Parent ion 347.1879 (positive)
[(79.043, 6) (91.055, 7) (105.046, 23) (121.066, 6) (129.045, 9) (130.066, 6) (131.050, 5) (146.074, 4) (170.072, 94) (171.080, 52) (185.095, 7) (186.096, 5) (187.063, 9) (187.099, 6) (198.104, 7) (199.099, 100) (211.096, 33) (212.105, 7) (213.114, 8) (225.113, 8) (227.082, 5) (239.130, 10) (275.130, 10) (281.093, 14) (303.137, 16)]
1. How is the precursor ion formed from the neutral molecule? [M+H]+
2. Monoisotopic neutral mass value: 346.1794
3. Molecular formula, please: C21H22N4O
4. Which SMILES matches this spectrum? COc1ccc(C2CCN(c3cc(C)nc(-c4ccncc4)n3)C2)cc1
5. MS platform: Bruker timsTOF Pro 2
6. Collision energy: 60 eV
7. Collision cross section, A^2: 194.3
